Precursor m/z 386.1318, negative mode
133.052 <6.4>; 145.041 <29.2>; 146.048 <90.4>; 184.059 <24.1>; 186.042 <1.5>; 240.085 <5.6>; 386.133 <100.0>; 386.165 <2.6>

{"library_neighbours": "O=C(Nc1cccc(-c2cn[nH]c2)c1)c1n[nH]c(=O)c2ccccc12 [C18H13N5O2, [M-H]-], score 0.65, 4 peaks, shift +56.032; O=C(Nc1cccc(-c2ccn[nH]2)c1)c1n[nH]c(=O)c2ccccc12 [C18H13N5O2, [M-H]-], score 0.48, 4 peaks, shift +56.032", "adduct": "[M-H]-", "candidate_formulas": "C20H19F2N3O3 (-1.0 ppm), C17H26ClN3O3S (+1.9 ppm), C15H17N9O4 (-3.3 ppm), C15H22FN5O4S (+3.7 ppm); 111 CHNOPSFCl formulas within 10 ppm", "formula": "C20H19F2N3O3", "fragments": "184.059 C9H8F2NO-, 146.048 C8H6N2O-, 145.041 C8H5N2O-", "smiles": "c1cc(NC2CCCN(c3ccc(OC(F)F)cc3)C2=O)cc2c1NC(=O)C2", "instrument": "Bruker timsTOF Pro 2", "collision_energy": "stepped 20/40/60 eV", "ccs": "206.7"}
